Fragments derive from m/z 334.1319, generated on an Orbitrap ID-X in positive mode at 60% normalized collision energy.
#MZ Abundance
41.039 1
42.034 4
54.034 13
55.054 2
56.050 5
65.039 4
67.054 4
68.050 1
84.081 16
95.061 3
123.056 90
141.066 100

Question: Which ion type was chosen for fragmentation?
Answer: [M+H]+
Question: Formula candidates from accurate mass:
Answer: C17H20ClN3O2 (+0.7 ppm), C10H20ClN9S (-1.4 ppm), C15H24FNO2S2 (+4.1 ppm); 26 CHNOPSFCl formulas within 5 ppm
Question: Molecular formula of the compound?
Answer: C17H20ClN3O2
Question: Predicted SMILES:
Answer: Cc1[nH]nc(C(=O)N2CCC(Oc3ccccc3Cl)CC2)c1C
